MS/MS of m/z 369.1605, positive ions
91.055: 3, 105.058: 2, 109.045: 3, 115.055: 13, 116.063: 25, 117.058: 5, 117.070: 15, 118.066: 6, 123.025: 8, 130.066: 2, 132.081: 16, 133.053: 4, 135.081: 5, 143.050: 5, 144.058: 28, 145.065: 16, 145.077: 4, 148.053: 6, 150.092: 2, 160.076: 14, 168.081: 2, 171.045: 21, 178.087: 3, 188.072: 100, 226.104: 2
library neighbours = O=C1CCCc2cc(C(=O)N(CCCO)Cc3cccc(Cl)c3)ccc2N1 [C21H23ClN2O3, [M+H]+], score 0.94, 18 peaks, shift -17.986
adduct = [M+H]+
formula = C21H21FN2O3
diagnostic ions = 109.045 = fluorobenzyl, 91.055 = benzyl/tropylium
rdbe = 12
smiles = O=C1CCCc2cc(C(=O)N3CCOC(c4ccc(F)cc4)C3)ccc2N1
instrument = Orbitrap ID-X
collision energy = NCE 60
